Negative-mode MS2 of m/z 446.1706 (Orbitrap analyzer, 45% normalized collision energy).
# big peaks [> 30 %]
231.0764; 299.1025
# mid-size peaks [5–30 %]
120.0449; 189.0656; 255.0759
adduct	[M-H]-
neutral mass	447.1794
formula	C25H25N3O5
fragments	299.1025 C16H15N2O4-, 231.0764 C12H11N2O3-, 189.0656 C10H9N2O2-
smiles	CCOC(=O)c1ccc(N2CCN(C(=O)c3ccccc3)CC2)c(NC(=O)c2ccco2)c1
